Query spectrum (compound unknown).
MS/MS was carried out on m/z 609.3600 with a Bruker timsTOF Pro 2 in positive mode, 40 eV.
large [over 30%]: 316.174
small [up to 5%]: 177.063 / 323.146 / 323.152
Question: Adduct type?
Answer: [2M+Na]+
Question: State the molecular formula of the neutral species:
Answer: C14H23N5O2
Question: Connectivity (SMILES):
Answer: CCn1cc(C(C)NC(=O)NC2CCCN(C)C2=O)cn1
Question: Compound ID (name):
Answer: 3-[1-(1-ethyl-1H-pyrazol-4-yl)ethyl]-1-(1-methyl-2-oxopiperidin-3-yl)urea
